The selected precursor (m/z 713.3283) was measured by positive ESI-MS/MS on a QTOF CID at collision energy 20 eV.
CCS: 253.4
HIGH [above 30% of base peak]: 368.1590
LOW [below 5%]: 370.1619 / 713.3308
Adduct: [2M+Na]+
Neutral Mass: 345.1689
Formula: C18H23N3O4
Rdbe: 9
